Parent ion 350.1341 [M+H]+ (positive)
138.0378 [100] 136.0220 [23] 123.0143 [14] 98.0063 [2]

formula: C17H20FN3O2S
fragments: 136.0220 C7H6NS+
rdbe: 9
groups: urea, benzene ring, thiazole, aryl fluoride
smiles: c1(OCC(C)NC(=O)NC(c2nccs2)C2CC2)cccc(F)c1
instrument: Bruker timsTOF Pro 2
collision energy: 40 eV
ccs: 178.2
